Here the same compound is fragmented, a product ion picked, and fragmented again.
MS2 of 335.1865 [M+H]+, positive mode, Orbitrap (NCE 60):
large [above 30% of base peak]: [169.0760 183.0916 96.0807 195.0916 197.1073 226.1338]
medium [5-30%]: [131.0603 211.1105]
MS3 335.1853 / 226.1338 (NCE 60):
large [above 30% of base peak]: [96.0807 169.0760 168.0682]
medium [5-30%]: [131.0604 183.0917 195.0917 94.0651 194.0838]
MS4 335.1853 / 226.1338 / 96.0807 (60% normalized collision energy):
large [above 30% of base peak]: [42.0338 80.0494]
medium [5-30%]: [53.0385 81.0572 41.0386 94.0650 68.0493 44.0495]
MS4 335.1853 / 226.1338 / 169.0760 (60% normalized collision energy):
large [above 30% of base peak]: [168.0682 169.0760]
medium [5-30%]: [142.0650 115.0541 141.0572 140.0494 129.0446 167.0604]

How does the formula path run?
C20H23N4O+, minus C6H7NO gives C14H16N3+, minus C8H6N2 gives C6H10N+
C20H23N4O+, minus C6H7NO gives C14H16N3+, minus C3H7N gives C11H9N2+
{"formula": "C20H22N4O", "smiles": "c1cnc2nc(C3CCN(Cc4cc(C5CC5)on4)CC3)ccc2c1"}
